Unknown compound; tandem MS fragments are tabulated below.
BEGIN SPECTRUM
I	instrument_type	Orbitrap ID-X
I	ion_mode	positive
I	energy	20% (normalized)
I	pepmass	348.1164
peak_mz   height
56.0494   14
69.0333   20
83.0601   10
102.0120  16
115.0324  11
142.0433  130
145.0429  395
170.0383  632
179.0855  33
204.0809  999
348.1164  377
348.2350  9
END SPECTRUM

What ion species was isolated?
[M+H]+
Neutral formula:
C20H17N3OS
Candidate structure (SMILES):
CCC1SC(NN=Cc2c3ccccc3cc3ccccc23)=NC1=O
